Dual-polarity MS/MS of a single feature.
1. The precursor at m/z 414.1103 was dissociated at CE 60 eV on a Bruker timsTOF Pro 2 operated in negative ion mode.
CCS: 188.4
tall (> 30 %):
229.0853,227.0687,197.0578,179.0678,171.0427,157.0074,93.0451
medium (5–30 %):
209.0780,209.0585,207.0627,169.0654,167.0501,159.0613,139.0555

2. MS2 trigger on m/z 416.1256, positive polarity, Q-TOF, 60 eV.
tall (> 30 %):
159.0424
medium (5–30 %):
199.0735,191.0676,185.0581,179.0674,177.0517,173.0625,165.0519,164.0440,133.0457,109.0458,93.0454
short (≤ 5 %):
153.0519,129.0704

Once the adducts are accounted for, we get 415.1176 from 414.1103 as [M-H]-, 415.1183 from 416.1256 as [M+H]+.
Formula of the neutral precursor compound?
C18H20F3N3O3S
Interpreted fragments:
from the [M-H]- precursor, 229.0853 C12H12F3O-, 227.0687 C12H10F3O-, 171.0427 C9H6F3-, 157.0074 C5H5N2O2S-, 93.0451 C5H5N2-
Which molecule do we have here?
2-[({4-[3-(trifluoromethyl)phenyl]oxan-4-yl}methyl)amino]pyridine-3-sulfonamide
Predicted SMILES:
NS(=O)(=O)c1cccnc1NCC1(c2cccc(C(F)(F)F)c2)CCOCC1
